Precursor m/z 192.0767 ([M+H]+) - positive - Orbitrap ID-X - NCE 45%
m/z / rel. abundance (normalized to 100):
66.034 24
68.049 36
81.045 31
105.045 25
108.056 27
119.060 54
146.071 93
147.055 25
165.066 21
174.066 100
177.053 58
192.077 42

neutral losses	CH3 (a methyl radical) to 177.053; H2O (water) to 174.066; CH2O2 (formic acid (or H2O + CO)) to 146.071
formula	C9H9N3O2
smiles	Cc1cc2ncc(C(=O)O)c(C)n2n1
